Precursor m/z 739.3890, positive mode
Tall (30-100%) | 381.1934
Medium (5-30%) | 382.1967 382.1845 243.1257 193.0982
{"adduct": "[2M+Na]+", "neutral_mass": "358.2005", "formula": "C19H26N4O3", "precursor_ion": "C38H52N8NaO6+", "smiles": "Cc1cc(C)cc(OCC(=O)NCC2CC(c3nncn3C)CC2O)c1", "instrument": "Bruker timsTOF Pro 2", "collision_energy": "stepped 20/40/60 eV", "ccs": "268.9"}
